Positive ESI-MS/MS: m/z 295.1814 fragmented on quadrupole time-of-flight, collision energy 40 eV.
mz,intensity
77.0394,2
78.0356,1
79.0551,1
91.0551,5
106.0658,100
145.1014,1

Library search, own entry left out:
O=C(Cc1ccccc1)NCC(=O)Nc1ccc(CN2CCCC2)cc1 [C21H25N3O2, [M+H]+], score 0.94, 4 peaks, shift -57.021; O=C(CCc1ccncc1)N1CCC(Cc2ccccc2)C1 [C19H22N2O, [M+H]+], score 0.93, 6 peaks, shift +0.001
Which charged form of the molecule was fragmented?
[M+H]+
Deduce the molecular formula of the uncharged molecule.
C19H22N2O
Precursor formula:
C19H23N2O+
Identify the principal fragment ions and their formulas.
106.0658 C7H8N+, 91.0551 C7H7+
Q: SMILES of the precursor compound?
O=C(NCCc1ccncc1)C1(Cc2ccccc2)CCC1
